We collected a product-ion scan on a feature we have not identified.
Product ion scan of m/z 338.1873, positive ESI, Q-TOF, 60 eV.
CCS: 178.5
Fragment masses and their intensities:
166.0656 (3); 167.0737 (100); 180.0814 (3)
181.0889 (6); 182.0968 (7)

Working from [M+H]+: M = 338.1873 - 1.0073 = 337.1800 Da.
formula_candidates=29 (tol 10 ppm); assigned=C20H23N3O2; error=+3.0 ppm; rdbe=11
Sub-formulas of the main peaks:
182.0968 C13H12N+, loss of C7H12N2O2
181.0889 C13H11N+, loss of C7H13N2O2
180.0814 C13H10N+, loss of C7H14N2O2
167.0737 C12H9N+, loss of C8H15N2O2
166.0656 C12H8N+, loss of C8H16N2O2
This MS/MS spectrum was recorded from CC(=O)N1CC(C(=O)N(C)C(c2ccc(C)cc2)c2ccccn2)C1, which has the formula C20H23N3O2.
